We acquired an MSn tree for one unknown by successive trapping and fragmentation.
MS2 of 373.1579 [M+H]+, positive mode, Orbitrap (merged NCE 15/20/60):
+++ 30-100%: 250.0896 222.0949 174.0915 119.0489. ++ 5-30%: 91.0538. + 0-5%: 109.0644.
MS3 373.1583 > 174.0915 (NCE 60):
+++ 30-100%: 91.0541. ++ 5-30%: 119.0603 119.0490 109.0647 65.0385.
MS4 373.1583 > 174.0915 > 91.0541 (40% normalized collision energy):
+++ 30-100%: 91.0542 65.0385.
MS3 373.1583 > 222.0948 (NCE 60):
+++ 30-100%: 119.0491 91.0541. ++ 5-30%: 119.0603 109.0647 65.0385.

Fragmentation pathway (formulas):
C20H25N2O3S+ -(C9H13NO2S)-> C11H12NO+ -(C4H5NO)-> C7H7+
C20H25N2O3S+ -(C8H9NO2)-> C12H16NOS+
Formula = C20H24N2O3S
Smiles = COc1ccc(NC(=O)C(CCSC)NC(=O)c2ccc(C)cc2)cc1
